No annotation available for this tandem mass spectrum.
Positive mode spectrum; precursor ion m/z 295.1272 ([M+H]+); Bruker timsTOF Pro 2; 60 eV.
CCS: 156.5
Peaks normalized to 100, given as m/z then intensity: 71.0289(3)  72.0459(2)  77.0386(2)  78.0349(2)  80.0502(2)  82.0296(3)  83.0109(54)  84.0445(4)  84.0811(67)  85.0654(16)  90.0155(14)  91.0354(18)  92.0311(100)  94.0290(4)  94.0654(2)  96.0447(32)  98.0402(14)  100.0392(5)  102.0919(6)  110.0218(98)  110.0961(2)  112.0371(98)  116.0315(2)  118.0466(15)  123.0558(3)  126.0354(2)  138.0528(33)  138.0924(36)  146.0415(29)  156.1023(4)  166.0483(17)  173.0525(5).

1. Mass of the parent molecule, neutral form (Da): 294.1191
2. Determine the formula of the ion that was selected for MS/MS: C12H18F3N2O3+
3. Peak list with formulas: 112.0371 C3H5F3N+; 110.0218 C3H3F3N+; 92.0311 C3H4F2N+
4. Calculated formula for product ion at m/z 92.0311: C3H4F2N+
5. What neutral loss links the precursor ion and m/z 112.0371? C9H13NO3
6. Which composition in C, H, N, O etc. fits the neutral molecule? C12H17F3N2O3
7. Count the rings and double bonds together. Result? 4
8. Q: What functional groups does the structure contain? amide; lactam; trifluoromethyl
9. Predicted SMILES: O=C(NC1CCCOC1)C1CC(=O)N(CC(F)(F)F)C1
